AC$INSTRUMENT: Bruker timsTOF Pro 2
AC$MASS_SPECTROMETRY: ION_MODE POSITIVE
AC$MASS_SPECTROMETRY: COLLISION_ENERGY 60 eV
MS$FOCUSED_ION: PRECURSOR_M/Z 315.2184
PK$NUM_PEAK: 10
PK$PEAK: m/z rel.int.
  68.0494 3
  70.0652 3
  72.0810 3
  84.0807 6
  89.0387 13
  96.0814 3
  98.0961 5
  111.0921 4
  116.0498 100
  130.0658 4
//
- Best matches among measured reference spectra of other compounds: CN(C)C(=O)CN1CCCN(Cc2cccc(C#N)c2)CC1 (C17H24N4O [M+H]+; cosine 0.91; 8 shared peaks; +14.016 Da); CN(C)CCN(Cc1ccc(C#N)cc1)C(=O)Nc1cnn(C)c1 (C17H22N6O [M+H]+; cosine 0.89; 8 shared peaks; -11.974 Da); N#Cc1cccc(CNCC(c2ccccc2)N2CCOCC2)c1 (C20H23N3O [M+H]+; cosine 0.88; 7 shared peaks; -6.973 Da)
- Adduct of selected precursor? [M+H]+
- Calc. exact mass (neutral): 314.2107
- Anyone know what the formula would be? C18H26N4O
- Main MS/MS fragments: 116.0498 C8H6N+; 89.0387 C7H5+; 84.0807 C5H10N+
- 2D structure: CC(C(=O)N(C)C)N1CCCN(Cc2ccc(C#N)cc2)CC1
